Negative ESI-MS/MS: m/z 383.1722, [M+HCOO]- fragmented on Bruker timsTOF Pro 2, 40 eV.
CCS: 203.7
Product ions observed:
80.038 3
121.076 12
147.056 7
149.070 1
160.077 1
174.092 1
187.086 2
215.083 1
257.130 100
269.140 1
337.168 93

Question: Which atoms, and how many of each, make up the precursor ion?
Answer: C20H23N4O4-
Question: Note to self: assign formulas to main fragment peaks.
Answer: 337.168 C19H21N4O2-; 257.130 C15H17N2O2-; 147.056 C8H7N2O-; 121.076 C7H9N2-
Question: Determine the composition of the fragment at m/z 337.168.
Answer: C19H21N4O2-
Question: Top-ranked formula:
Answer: C19H22N4O2
Question: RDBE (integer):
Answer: 11
Question: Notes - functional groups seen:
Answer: amide, lactam, benzene ring, imidazole
Question: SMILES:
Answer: O=C(NCc1ccc(N2CCCC2=O)cc1)C1CCn2cncc2C1
